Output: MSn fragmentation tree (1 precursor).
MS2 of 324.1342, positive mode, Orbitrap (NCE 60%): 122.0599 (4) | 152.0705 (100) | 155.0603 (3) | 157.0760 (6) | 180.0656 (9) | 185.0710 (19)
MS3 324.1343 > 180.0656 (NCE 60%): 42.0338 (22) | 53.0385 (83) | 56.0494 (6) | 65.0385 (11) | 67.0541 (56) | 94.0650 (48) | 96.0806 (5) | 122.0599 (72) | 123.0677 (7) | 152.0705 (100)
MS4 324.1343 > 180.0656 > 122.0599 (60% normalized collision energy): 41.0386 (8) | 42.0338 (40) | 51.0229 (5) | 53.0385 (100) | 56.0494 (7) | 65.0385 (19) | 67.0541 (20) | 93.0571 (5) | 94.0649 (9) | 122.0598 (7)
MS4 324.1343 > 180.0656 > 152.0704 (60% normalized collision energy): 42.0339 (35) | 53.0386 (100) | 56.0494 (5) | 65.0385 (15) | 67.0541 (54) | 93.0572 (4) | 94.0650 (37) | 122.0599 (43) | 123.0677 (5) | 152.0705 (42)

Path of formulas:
C18H18N3O3+ -(C9H8N2)-> C9H10NO3+ -(C2H2O2)-> C7H8NO+
C18H18N3O3+ -(C9H8N2)-> C9H10NO3+ -(CO)-> C8H10NO2+
1. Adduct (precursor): [M+H]+
2. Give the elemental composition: C18H17N3O3
3. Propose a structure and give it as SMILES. Cc1cc(=O)c(OCC(=O)Nc2cccc3cccnc23)cn1C
